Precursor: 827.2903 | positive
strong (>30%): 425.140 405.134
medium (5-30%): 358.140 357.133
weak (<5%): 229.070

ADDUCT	[2M+Na]+
FORMULA	C20H20F2N4O3
PRECURSOR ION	C40H40F4N8NaO6+
INSTRUMENT	Bruker timsTOF Pro 2
COLLISION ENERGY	60 eV
CCS	290.7
